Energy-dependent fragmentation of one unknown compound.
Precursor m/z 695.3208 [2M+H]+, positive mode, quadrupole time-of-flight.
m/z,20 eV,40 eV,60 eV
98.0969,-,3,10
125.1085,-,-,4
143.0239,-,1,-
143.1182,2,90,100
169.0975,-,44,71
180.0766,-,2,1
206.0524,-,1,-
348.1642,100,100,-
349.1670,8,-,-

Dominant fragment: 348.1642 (C14H21F3N5O2+) at low energy, 143.1182 (C7H15N2O+) at high energy.
fragments	348.1642 C14H21F3N5O2+; 169.0975 C8H13N2O2+; 143.1182 C7H15N2O+
formula	C14H20F3N5O2
smiles	CCN1CCCC(NC(=O)Nc2cnn(CC)c2C(F)(F)F)C1=O
